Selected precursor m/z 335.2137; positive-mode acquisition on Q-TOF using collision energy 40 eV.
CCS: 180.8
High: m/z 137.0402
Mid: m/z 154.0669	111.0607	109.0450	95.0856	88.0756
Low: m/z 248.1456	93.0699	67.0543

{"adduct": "[M+H]+", "neutral_mass": "334.2057", "precursor_ion": "C19H28FN2O2+", "fragments": "154.0669 C8H9FNO+, 137.0402 C8H6FO+, 109.0450 C7H6F+, 95.0856 C7H11+, 88.0756 C4H10NO+", "diagnostic_ions": "109.0450 = fluorobenzyl", "formula": "C19H27FN2O2", "rdbe": "7", "groups": "amide; tertiary amine; benzene ring; morpholine; aryl fluoride", "smiles": "Cc1ccc(C(=O)NCC2(N3CCOCC3)CCCCC2)cc1F"}
